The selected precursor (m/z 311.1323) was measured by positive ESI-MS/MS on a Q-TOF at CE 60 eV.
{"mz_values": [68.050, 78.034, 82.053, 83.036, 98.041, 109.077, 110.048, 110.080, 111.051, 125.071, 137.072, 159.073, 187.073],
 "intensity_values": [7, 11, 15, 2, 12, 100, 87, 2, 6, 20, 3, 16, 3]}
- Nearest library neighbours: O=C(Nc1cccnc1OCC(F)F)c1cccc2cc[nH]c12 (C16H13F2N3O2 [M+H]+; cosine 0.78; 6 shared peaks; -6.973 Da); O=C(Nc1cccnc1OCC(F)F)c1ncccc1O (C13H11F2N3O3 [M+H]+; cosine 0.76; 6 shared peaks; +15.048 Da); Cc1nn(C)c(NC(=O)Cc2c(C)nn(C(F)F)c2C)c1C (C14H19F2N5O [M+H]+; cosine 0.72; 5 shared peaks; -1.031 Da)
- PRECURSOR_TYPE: [M+H]+
- Candidate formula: C14H16F2N4O2
- Key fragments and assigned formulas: 125.071 C6H9N2O+, 110.048 C5H6N2O+, 109.077 C6H9N2+
- RDBE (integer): 8
- Identify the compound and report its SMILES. COc1cccnc1NC(=O)Cc1c(C)nn(C(F)F)c1C
